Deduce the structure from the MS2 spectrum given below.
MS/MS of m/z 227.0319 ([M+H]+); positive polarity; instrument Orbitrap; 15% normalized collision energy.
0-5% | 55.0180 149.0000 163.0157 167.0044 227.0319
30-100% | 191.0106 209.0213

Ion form [M+H]+; neutral M computed as 227.0319 - 1.0073 = 226.0246.
The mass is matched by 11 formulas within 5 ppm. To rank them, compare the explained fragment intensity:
C6H11O7P +1.7 ppm, 99%
C6H11FN2O2S2 +0.1 ppm, 95%
C7H11ClO6 +0.9 ppm, 70%
The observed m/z 149.0000 matches C4H6O4P+, which is contained in C6H11O7P and absent from C6H11FN2O2S2.
Scoring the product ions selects C6H11O7P (mass error +1.7 ppm, RDBE 2).
MS2 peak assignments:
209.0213 C6H10O6P+, loss of water (H2O)
191.0106 C6H8O5P+, loss of two waters (H4O2)
149.0000 C4H6O4P+, loss of C2H6O3
These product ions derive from O=C(O)C(CCC(=O)O)CP(=O)(O)O, molecular formula C6H11O7P.
So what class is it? Carboxylic acids and derivatives / Dicarboxylic acids and derivatives
